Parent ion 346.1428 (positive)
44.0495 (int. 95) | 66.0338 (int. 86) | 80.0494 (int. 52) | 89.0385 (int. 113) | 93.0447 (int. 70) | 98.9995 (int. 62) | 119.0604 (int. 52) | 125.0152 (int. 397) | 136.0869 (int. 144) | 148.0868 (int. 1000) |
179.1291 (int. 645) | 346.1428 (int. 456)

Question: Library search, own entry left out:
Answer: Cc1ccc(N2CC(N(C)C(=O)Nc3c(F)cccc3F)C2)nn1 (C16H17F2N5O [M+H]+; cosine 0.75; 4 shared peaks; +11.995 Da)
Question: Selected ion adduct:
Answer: [M+H]+
Question: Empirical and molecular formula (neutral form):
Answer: C17H20ClN5O
Question: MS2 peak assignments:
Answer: 179.1291 C9H15N4+, 148.0868 C8H10N3+, 136.0869 C7H10N3+, 125.0152 C7H6Cl+, 89.0385 C7H5+
Question: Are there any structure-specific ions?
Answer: 125.0152 = chlorobenzyl
Question: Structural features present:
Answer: urea, benzene ring, aryl chloride
Question: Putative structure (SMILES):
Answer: Cc1ccc(N2CC(N(C)C(=O)NCc3ccc(Cl)cc3)C2)nn1
Question: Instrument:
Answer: Orbitrap ID-X, MSn scans merged into one pseudo-MS2
Question: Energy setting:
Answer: stepped or merged NCE 20/30/40/60
